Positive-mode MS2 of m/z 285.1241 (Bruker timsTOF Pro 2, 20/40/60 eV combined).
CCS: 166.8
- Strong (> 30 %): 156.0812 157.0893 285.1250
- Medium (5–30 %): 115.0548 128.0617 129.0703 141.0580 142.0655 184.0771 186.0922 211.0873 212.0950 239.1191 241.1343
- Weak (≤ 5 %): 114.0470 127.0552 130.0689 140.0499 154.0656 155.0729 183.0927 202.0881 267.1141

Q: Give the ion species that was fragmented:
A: [M+H]+
Q: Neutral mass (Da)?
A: 284.1161
Q: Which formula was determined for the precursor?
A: C16H17N2O3+
Q: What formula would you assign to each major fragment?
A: 239.1191 C15H15N2O+, 157.0893 C11H11N+, 156.0812 C11H10N+
Q: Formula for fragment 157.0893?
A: C11H11N+
Q: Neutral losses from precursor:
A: CH2O2 (formic acid (or H2O + CO)) to 239.1191
Q: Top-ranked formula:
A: C16H16N2O3
Q: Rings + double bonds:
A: 10
Q: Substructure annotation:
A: carboxylic acid; amide; benzene ring; pyridine
Q: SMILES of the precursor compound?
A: Cc1ccc2cc(C(=O)NC3(C(=O)O)CC3)c(C)nc2c1
